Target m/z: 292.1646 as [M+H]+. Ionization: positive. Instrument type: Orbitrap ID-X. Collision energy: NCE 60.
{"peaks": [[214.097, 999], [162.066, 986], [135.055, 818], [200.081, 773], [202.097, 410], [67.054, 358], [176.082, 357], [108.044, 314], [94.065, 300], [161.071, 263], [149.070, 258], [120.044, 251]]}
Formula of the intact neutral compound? C15H21N3O3. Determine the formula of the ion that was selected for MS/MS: C15H22N3O3+. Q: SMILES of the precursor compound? COC1(CNc2cc(C)nc3onc(C)c23)CCOCC1.
